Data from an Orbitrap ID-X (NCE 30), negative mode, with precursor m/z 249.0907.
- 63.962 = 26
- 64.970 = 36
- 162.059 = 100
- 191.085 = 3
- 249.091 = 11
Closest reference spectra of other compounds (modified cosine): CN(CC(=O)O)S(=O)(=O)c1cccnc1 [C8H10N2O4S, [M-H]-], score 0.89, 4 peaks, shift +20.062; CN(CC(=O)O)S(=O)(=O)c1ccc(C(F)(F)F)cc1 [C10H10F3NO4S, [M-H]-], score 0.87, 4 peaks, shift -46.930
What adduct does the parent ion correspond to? [M-H]-
MolecularFormula: C9H18N2O4S
Calc. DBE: 2
Enter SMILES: CC1CCCCN1S(=O)(=O)N(C)CC(=O)O
